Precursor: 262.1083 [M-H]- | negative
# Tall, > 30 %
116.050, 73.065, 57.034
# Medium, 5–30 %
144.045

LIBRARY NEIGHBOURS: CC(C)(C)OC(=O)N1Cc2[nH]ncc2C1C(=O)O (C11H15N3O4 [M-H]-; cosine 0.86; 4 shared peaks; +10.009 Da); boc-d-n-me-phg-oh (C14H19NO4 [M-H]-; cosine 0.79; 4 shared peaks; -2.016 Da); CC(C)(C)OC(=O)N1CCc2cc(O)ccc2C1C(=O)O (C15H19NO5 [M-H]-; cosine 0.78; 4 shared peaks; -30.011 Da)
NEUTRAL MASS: 263.1158
FORMULA: C14H17NO4
PRECURSOR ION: C14H16NO4-
SMILES: CC(C)(C)OC(=O)N1Cc2ccccc2C1C(=O)O
INSTRUMENT: Orbitrap ID-X
COLLISION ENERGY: 60% (normalized)
